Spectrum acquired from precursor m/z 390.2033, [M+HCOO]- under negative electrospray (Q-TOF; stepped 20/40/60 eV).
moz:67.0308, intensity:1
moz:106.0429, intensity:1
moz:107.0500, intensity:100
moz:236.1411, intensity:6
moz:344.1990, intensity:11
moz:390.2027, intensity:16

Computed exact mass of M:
345.2052
Formula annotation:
C19H27N3O3
Fragment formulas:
344.1990 C19H26N3O3-; 236.1411 C12H18N3O2-; 107.0500 C7H7O-
Index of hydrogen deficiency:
8
Structure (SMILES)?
Cc1ccc(OCC(C)NC(=O)NC(C)Cc2c(C)noc2C)cc1
